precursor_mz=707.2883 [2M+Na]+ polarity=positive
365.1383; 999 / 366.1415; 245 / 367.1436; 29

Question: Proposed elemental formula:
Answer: C18H19FN4O2
Question: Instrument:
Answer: Bruker timsTOF Pro 2
Question: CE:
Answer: 40 eV
Question: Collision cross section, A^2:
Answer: 248.1
